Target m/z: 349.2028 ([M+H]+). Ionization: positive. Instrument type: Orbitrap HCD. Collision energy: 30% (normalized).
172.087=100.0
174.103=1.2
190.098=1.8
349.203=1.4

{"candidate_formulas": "C21H24N4O (+1.5 ppm), C9H27F2N8O2P (-2.1 ppm), C11H25FN10S (-3.8 ppm), C17H32O5S (-4.4 ppm), C13H28F4N4S (-4.5 ppm); 17 CHNOPSFCl formulas within 5 ppm", "formula": "C21H24N4O", "fragments": "172.087 C10H10N3+", "groups": "alcohol, secondary amine, benzene ring, pyridine, pyrazole", "smiles": "Cn1cc(CNCC2(O)CCCc3ccccc32)c(-c2ccncc2)n1"}
